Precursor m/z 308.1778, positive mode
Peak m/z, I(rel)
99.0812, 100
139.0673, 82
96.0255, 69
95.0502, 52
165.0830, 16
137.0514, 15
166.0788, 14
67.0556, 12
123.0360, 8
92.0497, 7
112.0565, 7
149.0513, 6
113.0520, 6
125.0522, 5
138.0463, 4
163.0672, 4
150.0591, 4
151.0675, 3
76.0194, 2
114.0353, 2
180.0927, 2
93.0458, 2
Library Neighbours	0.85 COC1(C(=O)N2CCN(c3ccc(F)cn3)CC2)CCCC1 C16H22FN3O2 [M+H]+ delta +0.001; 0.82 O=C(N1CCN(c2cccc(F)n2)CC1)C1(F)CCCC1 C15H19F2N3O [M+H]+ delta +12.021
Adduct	[M+H]+
Candidate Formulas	C13H23F2N3O3 (-0.7 ppm), C17H26NO2P (+1.3 ppm), C16H22FN3O2 (+3.0 ppm); 17 CHNOPSFCl formulas within 10 ppm
Formula	C16H22FN3O2
Fragments	139.0673 C7H8FN2+, 99.0812 C6H11O+, 96.0255 C5H3FN+
Smiles	C1CN(C(=O)C2(OC)CCCC2)CCN1c1cccc(F)n1
Instrument	Bruker timsTOF Pro 2
Collision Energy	60 eV
Ccs	170.5
